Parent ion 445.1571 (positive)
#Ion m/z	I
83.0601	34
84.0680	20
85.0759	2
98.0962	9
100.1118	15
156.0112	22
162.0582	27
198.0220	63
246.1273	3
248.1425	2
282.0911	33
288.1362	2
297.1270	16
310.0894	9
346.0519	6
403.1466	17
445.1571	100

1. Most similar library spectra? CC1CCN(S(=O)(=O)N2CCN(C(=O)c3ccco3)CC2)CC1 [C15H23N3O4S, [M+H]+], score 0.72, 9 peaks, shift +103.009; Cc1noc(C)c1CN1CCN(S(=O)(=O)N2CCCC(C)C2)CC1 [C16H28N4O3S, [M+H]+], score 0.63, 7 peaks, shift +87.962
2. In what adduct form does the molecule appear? [M+H]+
3. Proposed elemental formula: C18H28N4O5S2
4. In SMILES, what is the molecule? CC(=O)Nc1ccc(S(=O)(=O)N2CCN(S(=O)(=O)N3CCCCCC3)CC2)cc1
5. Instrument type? Orbitrap ID-X
6. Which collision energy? NCE 20
